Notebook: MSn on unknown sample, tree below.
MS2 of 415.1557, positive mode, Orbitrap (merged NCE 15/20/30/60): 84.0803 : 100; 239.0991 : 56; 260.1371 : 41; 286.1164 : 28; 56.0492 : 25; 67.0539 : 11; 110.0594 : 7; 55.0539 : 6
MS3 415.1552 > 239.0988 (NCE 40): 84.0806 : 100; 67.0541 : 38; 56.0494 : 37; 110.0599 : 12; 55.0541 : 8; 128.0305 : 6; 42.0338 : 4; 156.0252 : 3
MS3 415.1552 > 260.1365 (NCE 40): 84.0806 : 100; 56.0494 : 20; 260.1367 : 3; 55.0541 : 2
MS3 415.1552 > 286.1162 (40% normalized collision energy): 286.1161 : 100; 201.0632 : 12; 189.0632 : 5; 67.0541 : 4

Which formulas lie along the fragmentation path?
C19H20F5N4O+ -(C7H7F3N2)-> C12H13F2N2O+
C19H20F5N4O+ -(C7H3F2NO)-> C12H17F3N3+
C19H20F5N4O+ -(C6H5F2N)-> C13H15F3N3O+
1. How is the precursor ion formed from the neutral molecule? [M+H]+
2. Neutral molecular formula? C19H19F5N4O
3. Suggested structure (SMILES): CN(c1ncccc1C(F)(F)F)C1CCCN(C(=O)Nc2c(F)cccc2F)C1
4. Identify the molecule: N-(2,6-difluorophenyl)-3-{methyl[3-(trifluoromethyl)pyridin-2-yl]amino}piperidine-1-carboxamide
